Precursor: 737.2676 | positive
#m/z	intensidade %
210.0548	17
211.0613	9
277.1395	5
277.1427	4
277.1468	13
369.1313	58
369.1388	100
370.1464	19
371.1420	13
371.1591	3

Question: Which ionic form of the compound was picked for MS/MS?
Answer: [2M+H]+
Question: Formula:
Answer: C19H20N4O2S
Question: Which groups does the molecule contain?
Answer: aniline nitrogen, sulfonamide, benzene ring, pyrimidine
Question: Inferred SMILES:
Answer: Cc1ccc2ncnc(NCc3cccc(N4CCCS4(=O)=O)c3)c2c1
Question: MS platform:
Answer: Bruker timsTOF Pro 2
Question: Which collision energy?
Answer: 60 eV
Question: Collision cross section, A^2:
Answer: 253.3
